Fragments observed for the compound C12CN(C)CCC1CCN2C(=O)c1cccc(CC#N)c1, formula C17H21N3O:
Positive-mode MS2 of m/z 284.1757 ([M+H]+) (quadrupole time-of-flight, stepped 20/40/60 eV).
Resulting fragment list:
TALL, > 30 %	116.0499 144.0453 284.1759
MEDIUM, 5–30 %	89.0387 96.0812
SHORT, ≤ 5 %	70.0650 110.0967 124.1123 239.1178 253.1335 267.1485
